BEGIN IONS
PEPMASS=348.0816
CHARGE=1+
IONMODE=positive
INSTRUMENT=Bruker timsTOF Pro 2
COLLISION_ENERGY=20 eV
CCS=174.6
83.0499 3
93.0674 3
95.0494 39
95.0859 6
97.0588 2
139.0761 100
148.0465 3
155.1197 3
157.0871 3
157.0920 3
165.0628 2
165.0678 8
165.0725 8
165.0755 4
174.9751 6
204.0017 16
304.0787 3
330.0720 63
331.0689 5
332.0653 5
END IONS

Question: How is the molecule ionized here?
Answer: [M+H]+
Question: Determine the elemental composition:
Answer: C15H16ClF2NO4
Question: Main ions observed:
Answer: 330.0720 C15H15ClF2NO3+, 157.0871 C8H13O3+, 95.0859 C7H11+, 95.0494 C6H7O+, 83.0499 C5H7O+
Question: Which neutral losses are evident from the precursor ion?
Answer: H2O (water) to 330.0720
Question: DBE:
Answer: 7
Question: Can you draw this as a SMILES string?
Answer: O=C(NCC(C(=O)O)C1CCOCC1)c1ccc(F)c(Cl)c1F
